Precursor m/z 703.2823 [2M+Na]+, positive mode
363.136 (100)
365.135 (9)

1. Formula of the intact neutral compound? C16H24N2O4S
2. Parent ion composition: C32H48N4NaO8S2+
3. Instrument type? Bruker timsTOF Pro 2
4. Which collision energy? stepped 20/40/60 eV
5. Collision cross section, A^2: 256.2
